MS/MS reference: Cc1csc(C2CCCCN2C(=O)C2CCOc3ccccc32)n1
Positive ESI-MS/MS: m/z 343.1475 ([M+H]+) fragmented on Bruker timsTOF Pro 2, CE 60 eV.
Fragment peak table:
HIGH (above 30% of base peak): [133.065,105.071,84.081]
MID (5-30%): [103.055,100.022,79.055,77.039]
LOW (below 5%): [166.069,138.037,137.030,115.055,112.022,91.055,70.066]
